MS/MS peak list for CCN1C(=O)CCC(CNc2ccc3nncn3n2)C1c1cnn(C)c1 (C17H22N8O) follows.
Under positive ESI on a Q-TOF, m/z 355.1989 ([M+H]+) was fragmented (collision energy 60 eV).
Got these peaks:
79.030	51	C4H3N2+
80.050	29	C5H6N+
93.045	28	C5H5N2+
94.040	95
94.066	34	C6H8N+
95.061	26	C5H7N2+
120.044	58
121.051	659	C5H5N4+
133.077	68	C8H9N2+
136.062	47	C5H6N5+
148.062	999	C6H6N5+
